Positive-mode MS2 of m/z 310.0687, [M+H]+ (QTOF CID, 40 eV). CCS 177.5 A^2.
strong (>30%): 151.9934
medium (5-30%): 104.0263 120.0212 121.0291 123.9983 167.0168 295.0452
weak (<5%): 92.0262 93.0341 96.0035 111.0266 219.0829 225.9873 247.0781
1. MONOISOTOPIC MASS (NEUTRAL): 309.0606
2. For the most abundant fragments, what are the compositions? 295.0452 C12H13N3O2S2+; 167.0168 C8H7O2S+
3. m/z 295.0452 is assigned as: C12H13N3O2S2+
4. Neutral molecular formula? C13H15N3O2S2
5. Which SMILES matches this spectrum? CC(C)c1nsc(NC(=O)c2ccc(S(C)=O)cc2)n1
